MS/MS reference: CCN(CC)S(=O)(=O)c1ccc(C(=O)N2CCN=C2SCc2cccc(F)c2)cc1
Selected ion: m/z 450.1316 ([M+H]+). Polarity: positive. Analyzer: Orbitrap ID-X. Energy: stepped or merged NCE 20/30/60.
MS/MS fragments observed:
Strong [> 30 %] at m/z 105.0334 176.1072 240.0689 450.1312.
Medium [5–30 %] at m/z 92.0164 95.0490 109.0447 120.0477 283.1114.
Weak [≤ 5 %] at m/z 63.9851.
